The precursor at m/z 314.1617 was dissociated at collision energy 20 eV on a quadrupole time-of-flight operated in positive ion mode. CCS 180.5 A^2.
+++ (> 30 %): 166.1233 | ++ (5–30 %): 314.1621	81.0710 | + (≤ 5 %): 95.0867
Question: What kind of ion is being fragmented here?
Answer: [M+H]+
Question: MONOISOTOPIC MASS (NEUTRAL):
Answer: 313.1539
Question: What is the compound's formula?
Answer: C16H19N5O2
Question: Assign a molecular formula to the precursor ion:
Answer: C16H20N5O2+
Question: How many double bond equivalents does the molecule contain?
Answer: 10
Question: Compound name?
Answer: 2-[5-(4-cyclobutylpiperidine-1-carbonyl)-1,2,4-oxadiazol-3-yl]pyrazine
Question: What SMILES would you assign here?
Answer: O=C(c1nc(-c2cnccn2)no1)N1CCC(C2CCC2)CC1
